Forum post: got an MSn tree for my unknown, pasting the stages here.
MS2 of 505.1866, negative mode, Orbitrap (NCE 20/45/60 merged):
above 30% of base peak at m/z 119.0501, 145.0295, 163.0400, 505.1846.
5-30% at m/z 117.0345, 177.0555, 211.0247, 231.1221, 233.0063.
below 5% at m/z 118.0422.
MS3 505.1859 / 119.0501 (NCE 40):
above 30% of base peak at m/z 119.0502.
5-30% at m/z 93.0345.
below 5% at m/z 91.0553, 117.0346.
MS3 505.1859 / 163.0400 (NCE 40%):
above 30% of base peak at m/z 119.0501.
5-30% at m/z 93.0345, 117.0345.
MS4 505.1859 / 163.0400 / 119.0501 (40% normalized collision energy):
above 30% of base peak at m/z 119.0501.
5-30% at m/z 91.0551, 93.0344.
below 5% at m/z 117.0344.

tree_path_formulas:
C29H29O8-, minus C21H22O7 gives C8H7O-
C29H29O8-, minus C20H22O5 gives C9H7O3-, minus CO2 gives C8H7O-
Question: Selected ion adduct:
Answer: [M-H]-
Question: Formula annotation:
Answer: C29H30O8
Question: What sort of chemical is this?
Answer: Lignans, neolignans and related compounds > Furanoid lignans > Tetrahydrofuran lignans
Question: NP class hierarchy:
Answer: Shikimates and Phenylpropanoids / Lignans
Question: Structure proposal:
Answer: COc1cc(CC2COC(c3ccc(O)c(OC)c3)C2COC(=O)C=Cc2ccc(O)cc2)ccc1O
Question: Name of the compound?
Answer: Lariciresinol p-coumarate
